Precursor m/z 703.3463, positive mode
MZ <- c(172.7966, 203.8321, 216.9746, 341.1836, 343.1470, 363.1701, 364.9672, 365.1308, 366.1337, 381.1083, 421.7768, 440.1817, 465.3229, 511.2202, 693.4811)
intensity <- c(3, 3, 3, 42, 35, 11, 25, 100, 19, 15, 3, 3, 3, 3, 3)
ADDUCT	[2M+Na]+
FORMULA	C20H24N2O3
INSTRUMENT	Bruker timsTOF Pro 2
COLLISION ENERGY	20 eV
CCS	264.0
